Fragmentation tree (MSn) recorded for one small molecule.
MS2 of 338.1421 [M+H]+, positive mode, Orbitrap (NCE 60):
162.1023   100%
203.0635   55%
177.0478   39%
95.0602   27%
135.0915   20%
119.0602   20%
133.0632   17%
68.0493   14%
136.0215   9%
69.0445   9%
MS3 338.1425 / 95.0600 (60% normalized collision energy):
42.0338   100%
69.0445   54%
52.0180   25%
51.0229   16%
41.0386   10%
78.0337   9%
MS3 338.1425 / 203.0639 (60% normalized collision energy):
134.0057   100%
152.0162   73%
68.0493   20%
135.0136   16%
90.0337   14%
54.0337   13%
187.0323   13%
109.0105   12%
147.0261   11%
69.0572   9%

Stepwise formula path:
C18H20N5S+, minus C7H9N3 gives C11H11N2S+
1. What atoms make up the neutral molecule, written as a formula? C18H19N5S
2. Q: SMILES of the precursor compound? c1ccc2c(N3CCN(c4ccnc(C5CC5)n4)CC3)nsc2c1
